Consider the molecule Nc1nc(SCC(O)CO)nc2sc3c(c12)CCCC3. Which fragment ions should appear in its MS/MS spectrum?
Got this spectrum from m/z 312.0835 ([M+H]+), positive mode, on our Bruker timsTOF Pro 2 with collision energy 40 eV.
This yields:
mz,intensity
177.049,18
179.064,13
184.100,19
191.064,27
204.059,31
205.079,18
217.079,14
221.022,19
238.048,100
264.063,7
276.063,17
294.075,7
Collision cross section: 169.8
